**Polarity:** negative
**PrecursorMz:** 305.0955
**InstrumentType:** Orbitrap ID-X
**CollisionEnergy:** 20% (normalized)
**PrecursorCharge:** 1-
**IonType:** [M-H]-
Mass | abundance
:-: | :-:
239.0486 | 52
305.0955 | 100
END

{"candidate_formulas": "C18H14F4 (-1.3 ppm), C15H18N2O3S (-3.4 ppm), C15H15FN2O4 (+3.9 ppm), C12H20Cl2N4O (+4.4 ppm); 26 CHNOPSFCl formulas within 5 ppm", "formula": "C15H18N2O3S", "fragments": "239.0486 C10H11N2O3S-", "groups": "amide, sulfonamide, benzene ring", "smiles": "CNS(=O)(=O)c1ccc(NC(=O)C2CC3C=CC2C3)cc1", "name": "N-[4-(methylsulfamoyl)phenyl]bicyclo[2.2.1]hept-5-ene-2-carboxamide"}
